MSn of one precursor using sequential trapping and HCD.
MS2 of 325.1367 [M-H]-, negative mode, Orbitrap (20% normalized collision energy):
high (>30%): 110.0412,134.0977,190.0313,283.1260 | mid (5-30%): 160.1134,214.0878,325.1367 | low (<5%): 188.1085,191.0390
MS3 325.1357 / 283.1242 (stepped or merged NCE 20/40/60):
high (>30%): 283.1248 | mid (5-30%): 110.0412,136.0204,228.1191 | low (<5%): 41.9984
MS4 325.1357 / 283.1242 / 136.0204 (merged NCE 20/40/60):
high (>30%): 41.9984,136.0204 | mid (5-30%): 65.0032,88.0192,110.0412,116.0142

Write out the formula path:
C19H18FN2O2-, minus C2H2O gives C17H16FN2O-, minus C10H13N gives C7H3FNO-
Formula: C19H19FN2O2
Smiles: c1cc(N2C(=O)CC(Nc3ccc(C(C)C)cc3)C2=O)ccc1F
